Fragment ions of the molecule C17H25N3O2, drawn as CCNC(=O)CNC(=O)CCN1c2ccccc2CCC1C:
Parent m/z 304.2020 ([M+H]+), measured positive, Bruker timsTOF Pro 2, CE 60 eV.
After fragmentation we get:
Mz: [91.054,106.065,117.057,118.065,128.063,130.066,131.073,132.081,144.081,145.089,158.096,160.113]
intensity: [0.62,0.08,0.19,1.00,0.03,0.85,0.27,0.25,0.23,0.32,0.03,0.33]
ann: ["C7H7+","C7H8N+","C8H7N+","C8H8N+","C10H8+","C9H8N+","C9H9N+","C9H10N+","C10H10N+","C10H11N+","C11H12N+","C11H14N+"]
CCS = 173.1
